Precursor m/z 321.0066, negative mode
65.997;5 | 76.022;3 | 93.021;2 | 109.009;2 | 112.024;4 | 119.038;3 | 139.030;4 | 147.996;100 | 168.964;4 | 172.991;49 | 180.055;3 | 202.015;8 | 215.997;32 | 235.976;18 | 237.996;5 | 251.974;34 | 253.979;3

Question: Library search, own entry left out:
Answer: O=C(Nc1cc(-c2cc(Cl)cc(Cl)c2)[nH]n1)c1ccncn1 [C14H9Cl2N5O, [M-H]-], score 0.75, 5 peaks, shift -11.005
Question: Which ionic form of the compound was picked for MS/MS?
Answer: [M-H]-
Question: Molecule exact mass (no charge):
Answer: 322.0137
Question: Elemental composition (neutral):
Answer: C12H8Cl2N6O
Question: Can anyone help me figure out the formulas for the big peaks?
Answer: 251.974 C10H4Cl2N3O-; 237.996 C10H6Cl2N3-; 215.997 C10H3ClN3O-; 172.991 C9H2ClN2-; 139.030 C9H3N2-
Question: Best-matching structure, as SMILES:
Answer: O=C(Nc1cc(-c2cc(Cl)cc(Cl)c2)[nH]n1)c1c[nH]nn1
Question: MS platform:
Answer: Bruker timsTOF Pro 2
Question: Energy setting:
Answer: 60 eV
Question: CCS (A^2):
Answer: 172.9
